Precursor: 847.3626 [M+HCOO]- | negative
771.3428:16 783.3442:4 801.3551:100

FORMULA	C40H50N8O10
RDBE	20
CLASS	Organic acids and derivatives > Carboxylic acids and derivatives > Amino acids, peptides, and analogues
SMILES	CC(NC(=O)C(N)Cc1ccc(O)cc1)C(=O)NC(Cc1ccccc1)C(=O)NCC(=O)NC(Cc1ccc(O)cc1)C(=O)N1CCCC1C(=O)NC(CO)C(N)=O
NAME	Dermorphin
REPORTED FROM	Agalychnis callidryas
INSTRUMENT	Orbitrap ID-X
COLLISION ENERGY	15% (normalized)
